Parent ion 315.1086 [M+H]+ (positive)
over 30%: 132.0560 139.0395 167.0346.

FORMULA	C15H14N4O4
SMILES	Cc1cc(=O)c(OCC(=O)NCc2nnc3ccccn23)co1
INSTRUMENT	Orbitrap ID-X
COLLISION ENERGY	30% (normalized)
